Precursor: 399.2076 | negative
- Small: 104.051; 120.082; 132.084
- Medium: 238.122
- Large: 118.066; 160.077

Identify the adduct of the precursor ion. [M-H]-
Which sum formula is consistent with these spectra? C26H28N2O2
MS2 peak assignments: 238.122 C16H16NO-; 160.077 C10H10NO-; 120.082 C8H10N-; 118.066 C8H8N-; 104.051 C7H6N-
Equivalents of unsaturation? 14
Inferred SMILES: c1ccc(CCC(=O)N(Cc2ccccc2)C(C)c2cccc(NC(C)=O)c2)cc1
Instrument: Bruker timsTOF Pro 2
CE: 60 eV
Collision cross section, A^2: 203.7
